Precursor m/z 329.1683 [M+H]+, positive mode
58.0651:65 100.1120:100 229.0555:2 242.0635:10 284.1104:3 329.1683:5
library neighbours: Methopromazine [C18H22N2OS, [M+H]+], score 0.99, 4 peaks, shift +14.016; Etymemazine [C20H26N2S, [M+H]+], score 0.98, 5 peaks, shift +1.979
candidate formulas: C19H24N2OS (+0.3 ppm), C9H25N6O5P (-4.2 ppm), C16H22F6 (-4.7 ppm), C10H25ClN6O4 (-4.7 ppm); 22 CHNOPSFCl formulas within 5 ppm
formula: C19H24N2OS
fragments: 284.1104 C17H18NOS+; 242.0635 C14H12NOS+; 100.1120 C6H14N+; 58.0651 C3H8N+
class: Benzothiazines / Phenothiazines
smiles: C(C(C)CN(C)C)N1c2ccccc2Sc2ccc(OC)cc21
name: Levomepromazine
instrument: Orbitrap ID-X
collision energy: NCE 30
